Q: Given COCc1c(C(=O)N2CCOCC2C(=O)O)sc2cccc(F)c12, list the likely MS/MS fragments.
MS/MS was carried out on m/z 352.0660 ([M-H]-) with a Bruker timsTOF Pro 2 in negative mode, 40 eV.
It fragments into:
**Big peaks (30-100%)** 195.0283,165.0180
**Mid-size peaks (5-30%)** 177.0179
**Small peaks (0-5%)** 189.0178,164.0105,157.0108
